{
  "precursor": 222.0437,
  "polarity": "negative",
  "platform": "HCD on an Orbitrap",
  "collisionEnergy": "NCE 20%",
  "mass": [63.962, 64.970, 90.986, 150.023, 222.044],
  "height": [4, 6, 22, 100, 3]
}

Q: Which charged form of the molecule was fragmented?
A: [M-H]-
Q: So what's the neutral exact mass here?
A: 223.0514
Q: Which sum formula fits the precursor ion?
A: C7H12NO5S-
Q: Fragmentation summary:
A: 150.023 C4H8NO3S-; 90.986 C2H3O2S-; 64.970 HO2S-
Q: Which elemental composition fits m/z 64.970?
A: HO2S-
Q: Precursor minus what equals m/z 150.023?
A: C3H4O2
Q: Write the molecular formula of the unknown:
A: C7H13NO5S
Q: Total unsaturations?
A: 2
Q: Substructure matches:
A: carboxylic acid; sulfonamide; morpholine
Q: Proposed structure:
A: O=C(O)CCS(=O)(=O)N1CCOCC1
